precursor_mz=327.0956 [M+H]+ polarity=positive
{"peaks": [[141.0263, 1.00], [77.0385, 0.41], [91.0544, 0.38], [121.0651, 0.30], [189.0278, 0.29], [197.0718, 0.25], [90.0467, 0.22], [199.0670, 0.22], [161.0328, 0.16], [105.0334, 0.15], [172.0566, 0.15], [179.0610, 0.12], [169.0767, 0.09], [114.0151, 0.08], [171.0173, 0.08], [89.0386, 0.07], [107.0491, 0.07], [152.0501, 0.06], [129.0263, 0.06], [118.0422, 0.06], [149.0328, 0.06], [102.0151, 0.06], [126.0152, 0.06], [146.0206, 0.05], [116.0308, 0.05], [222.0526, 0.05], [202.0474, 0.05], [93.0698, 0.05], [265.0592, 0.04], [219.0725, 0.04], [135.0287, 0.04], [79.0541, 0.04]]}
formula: C15H13F3N2O3
groups: amide, methoxy, benzene ring, pyridine, trifluoromethyl
name: 2-methoxy-N-[2-oxo-5-(trifluoromethyl)-1,2-dihydropyridin-3-yl]-2-phenylacetamide
smiles: COC(C(=O)Nc1cc(C(F)(F)F)c[nH]c1=O)c1ccccc1
instrument: Bruker timsTOF Pro 2
collision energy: 60 eV
ccs: 172.2
